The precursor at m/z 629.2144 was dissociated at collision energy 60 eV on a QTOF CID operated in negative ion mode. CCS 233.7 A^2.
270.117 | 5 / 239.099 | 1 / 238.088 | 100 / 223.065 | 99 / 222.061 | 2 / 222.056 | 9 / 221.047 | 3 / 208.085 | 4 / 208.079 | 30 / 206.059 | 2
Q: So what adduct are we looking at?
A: [2M-H]-
Q: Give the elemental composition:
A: C17H17NO5
Q: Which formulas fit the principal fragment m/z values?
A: 238.088 C15H12NO2-, 223.065 C14H9NO2-, 222.056 C14H8NO2-, 208.079 C14H10NO-
Q: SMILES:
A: COc1ccc(C(=O)Nc2cccc(CC(=O)O)c2)c(OC)c1
